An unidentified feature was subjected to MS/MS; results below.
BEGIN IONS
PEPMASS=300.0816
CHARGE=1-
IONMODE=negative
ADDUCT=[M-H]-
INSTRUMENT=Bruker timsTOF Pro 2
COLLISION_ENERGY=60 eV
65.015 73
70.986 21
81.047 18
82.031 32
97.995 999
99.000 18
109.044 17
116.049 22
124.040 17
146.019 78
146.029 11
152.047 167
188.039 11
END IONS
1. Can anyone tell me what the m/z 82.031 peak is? C4H4NO-
2. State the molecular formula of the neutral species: C15H15N3O2S
3. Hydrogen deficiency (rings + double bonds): 10
4. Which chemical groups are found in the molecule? amide; lactam; benzene ring; thiazole
5. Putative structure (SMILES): O=C1CCC(C(=O)Nc2nc(Cc3ccccc3)cs2)N1
